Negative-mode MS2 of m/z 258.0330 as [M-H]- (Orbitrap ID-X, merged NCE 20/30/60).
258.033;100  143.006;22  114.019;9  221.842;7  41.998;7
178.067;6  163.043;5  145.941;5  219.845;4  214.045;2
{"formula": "C11H11ClFNO3", "fragments": "143.006 C7H5ClF-, 114.019 C4H4NO3-, 41.998 CNO-", "groups": "carboxylic acid, amide, benzene ring, aryl fluoride, aryl chloride", "smiles": "Cc1cc(C(=O)NC(C)C(=O)O)c(Cl)cc1F"}
